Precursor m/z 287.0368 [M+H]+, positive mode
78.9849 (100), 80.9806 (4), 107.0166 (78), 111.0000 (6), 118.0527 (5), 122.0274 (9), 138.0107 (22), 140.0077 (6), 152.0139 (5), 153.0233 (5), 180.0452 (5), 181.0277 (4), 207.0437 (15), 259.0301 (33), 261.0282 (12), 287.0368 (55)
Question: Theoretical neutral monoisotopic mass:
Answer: 286.0291
Question: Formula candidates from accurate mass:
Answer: C10H11ClN4O2S (+1.4 ppm), C9H11N4O3PS (+2.0 ppm), C12H11FO5S (-5.6 ppm); 49 CHNOPSFCl formulas within 10 ppm
Question: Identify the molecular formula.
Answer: C10H11ClN4O2S
Question: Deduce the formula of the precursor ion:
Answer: C10H12ClN4O2S+
Question: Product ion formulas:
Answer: 207.0437 C9H8ClN4+; 107.0166 C3H7O2S+; 78.9849 CH3O2S+
Question: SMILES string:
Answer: CS(=O)(=O)CCn1nnc(-c2ccc(Cl)cc2)n1
Question: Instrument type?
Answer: Bruker timsTOF Pro 2
Question: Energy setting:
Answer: stepped 20/40/60 eV
Question: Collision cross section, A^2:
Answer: 162.4
